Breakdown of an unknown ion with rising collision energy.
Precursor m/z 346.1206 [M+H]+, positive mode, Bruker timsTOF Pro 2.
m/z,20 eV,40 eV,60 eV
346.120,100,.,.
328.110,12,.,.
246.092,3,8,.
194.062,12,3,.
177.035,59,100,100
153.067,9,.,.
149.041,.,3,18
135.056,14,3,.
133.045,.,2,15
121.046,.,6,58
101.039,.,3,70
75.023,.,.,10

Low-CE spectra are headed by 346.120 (C17H17FN3O4+); high-CE spectra are headed by 177.035 (C10H6FO2+).
Assign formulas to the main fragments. 328.110 C17H15FN3O3+, 194.062 C10H9FNO2+, 177.035 C10H6FO2+, 149.041 C9H6FO+, 133.045 C9H6F+, 121.046 C8H6F+
Suggest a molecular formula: C17H16FN3O4
Elucidated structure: Cc1c(C(=O)NC2COCC2Oc2cn[nH]c2)oc2ccc(F)cc12
